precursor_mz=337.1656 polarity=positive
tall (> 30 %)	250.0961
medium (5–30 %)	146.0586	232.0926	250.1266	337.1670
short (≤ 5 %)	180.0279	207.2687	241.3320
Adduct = [M+H]+
Formula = C19H20N4O2
Precursor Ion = C19H21N4O2+
Fragments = 250.0961 C15H12N3O+, 146.0586 C9H8NO+
Smiles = Cc1ccc(CN2CCOCC2)cc1NC(=O)c1ccc(C#N)cn1
Instrument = Bruker timsTOF Pro 2
Collision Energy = 20 eV
Ccs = 189.0
